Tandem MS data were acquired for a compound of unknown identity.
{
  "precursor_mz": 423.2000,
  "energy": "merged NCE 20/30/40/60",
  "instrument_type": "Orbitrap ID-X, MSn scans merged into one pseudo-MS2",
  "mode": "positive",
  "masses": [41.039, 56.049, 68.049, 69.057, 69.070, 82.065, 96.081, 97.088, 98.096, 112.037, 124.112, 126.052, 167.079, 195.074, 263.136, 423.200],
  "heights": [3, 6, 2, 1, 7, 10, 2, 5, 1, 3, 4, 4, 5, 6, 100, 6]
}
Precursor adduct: [M+H]+. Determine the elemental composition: C21H25F3N4O2. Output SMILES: Cc1nc2ccccc2c(=O)n1CC1CCN(C2CCN(CC(F)(F)F)C2=O)CC1.
